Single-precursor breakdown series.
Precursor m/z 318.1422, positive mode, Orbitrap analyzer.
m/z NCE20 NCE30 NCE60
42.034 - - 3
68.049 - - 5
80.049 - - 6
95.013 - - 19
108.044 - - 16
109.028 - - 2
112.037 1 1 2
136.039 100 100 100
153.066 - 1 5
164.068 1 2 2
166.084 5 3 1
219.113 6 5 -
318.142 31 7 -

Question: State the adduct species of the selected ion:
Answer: [M+H]+
Question: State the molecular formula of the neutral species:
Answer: C14H18F3N3O2
Question: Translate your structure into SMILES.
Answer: n1(C)cc(C(=O)NC2CCN(CC(F)(F)F)CC2)ccc1=O
